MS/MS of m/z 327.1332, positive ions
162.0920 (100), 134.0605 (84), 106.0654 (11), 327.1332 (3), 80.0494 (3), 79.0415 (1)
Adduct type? [M+H]+
Determine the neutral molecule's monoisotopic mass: 326.1267
Possible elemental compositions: C18H18N2O4 (-2.2 ppm), C8H19ClF4N6O (+4.4 ppm), C10H23ClN6O2S (-10.0 ppm); 56 CHNOPSFCl formulas within 10 ppm
What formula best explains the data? C18H18N2O4
Notes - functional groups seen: carboxylic acid; amide; benzene ring; pyridine
What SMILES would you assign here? O=C(O)c1cccc(C(=O)NC2CCCOC2c2ccncc2)c1
Instrument: Bruker timsTOF Pro 2
CE: stepped 20/40/60 eV
CCS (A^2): 179.2
